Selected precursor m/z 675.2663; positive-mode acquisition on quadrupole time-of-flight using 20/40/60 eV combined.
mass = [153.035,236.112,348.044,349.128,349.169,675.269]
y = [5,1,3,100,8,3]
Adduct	[2M+Na]+
Formula	C17H18N4O3
Rdbe	11
